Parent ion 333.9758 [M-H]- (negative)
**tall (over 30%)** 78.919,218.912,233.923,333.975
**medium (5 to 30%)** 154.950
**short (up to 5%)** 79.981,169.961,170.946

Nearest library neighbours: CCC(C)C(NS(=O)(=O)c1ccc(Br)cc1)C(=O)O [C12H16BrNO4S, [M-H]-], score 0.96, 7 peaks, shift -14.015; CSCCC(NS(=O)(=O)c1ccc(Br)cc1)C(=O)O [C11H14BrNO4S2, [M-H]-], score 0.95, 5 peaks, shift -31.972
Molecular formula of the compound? C11H14BrNO4S
Any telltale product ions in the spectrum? 78.919 = bromide
Tentative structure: Brc1ccc(S(=O)(=O)NC(C(=O)O)C(C)C)cc1
MS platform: Bruker timsTOF Pro 2
CE: 20/40/60 eV combined
Collision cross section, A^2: 163.8
